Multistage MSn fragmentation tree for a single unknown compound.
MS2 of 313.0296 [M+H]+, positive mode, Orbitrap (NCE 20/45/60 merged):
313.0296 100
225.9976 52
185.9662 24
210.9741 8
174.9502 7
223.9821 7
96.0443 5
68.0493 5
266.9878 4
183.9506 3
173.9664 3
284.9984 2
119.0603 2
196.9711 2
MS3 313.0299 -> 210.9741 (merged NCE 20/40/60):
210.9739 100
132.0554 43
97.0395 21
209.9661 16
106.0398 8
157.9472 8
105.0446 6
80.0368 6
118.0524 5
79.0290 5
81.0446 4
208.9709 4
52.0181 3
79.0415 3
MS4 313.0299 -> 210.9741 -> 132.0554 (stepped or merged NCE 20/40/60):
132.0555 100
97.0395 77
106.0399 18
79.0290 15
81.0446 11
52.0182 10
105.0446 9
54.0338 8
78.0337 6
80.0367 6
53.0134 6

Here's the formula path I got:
C11H14BrN4O2+ -(C4H8NO2)-> C7H6BrN3+ -(Br)-> C7H6N3+
{"formula": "C11H13BrN4O2", "smiles": "O=C1OCCN1C1CCN(c2ncc(Br)cn2)C1"}
